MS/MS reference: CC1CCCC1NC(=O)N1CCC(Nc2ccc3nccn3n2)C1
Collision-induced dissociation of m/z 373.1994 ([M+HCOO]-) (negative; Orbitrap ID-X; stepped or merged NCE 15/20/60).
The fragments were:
| m/z | rel. int. |
|---|---|
| 44.9979 | 53 |
| 118.0409 | 19 |
| 133.0518 | 12 |
| 200.0942 | 4 |
| 202.1099 | 100 |
| 327.1936 | 87 |
| 373.1989 | 2 |
